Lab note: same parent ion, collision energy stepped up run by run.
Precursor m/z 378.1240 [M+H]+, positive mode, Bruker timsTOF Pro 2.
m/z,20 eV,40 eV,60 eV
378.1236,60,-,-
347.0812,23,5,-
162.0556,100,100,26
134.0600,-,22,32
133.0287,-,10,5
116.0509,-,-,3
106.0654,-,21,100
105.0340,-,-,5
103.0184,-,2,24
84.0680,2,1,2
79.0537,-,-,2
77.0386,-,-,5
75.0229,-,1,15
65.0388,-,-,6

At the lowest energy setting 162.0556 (C9H8NO2+) is the base peak; at the highest, 106.0654 (C7H8N+) is.
Question: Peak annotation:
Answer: 347.0812 C15H15N4O4S+; 162.0556 C9H8NO2+; 134.0600 C8H8NO+; 133.0287 C8H5O2+; 106.0654 C7H8N+; 103.0184 C7H3O+; 75.0229 C6H3+
Question: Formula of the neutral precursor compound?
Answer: C16H19N5O4S
Question: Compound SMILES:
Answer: CNC(=O)c1cccc(C(=O)N2CCN(S(=O)(=O)c3cc[nH]n3)CC2)c1
Question: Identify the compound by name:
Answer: N-methyl-3-[4-(1H-pyrazole-3-sulfonyl)piperazine-1-carbonyl]benzamide
